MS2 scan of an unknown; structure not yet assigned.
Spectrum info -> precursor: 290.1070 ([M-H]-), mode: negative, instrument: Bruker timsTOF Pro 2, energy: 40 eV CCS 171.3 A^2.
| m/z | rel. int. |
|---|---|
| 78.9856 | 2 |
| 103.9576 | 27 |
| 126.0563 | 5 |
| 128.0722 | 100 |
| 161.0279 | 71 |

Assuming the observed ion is [M-H]-, M is 290.1070 + 1.0073 = 291.1143 Da.
10 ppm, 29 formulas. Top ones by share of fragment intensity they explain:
C10H15F2N5O3 -0.1 ppm, 87%
C12H21NO5S +0.8 ppm, 100%
C10H20F3NO3S +9.2 ppm, 97%
best_formula=C12H21NO5S ppm_error=+0.8 rdbe=3
Explaining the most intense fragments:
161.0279 C6H9O3S-, loss of C6H11NO2
128.0722 C6H10NO2-, loss of C6H10O3S
126.0563 C6H8NO2-, loss of C6H12O3S
103.9576 C2O3S-, loss of C10H20NO2
Rough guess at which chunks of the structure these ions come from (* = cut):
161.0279 *C(=O)CS(=O)(=O)C(C)(C)C
128.0722 *N1CCC(C(=O)O)CC1
126.0563 *N1CCC(C(=O)O)CC1
103.9576 *C(=O)CS(*)(=O)=O
Spectrum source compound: CC(C)(C)S(=O)(=O)CC(=O)N1CCC(C(=O)O)CC1, C12H21NO5S.
